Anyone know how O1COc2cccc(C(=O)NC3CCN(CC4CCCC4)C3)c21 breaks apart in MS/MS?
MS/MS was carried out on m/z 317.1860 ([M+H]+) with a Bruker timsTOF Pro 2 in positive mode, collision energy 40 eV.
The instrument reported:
70.0657[0.04](C4H8N+)  83.0860[0.02](C6H11+)  149.0239[1.00](C8H5O3+)  150.1288[0.02](C10H16N+)  152.1441[0.08](C10H18N+)  218.0820[0.02](C12H12NO3+)  235.1085[0.05](C12H15N2O3+)  317.1876[0.20](C18H25N2O3+)
CCS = 179.9
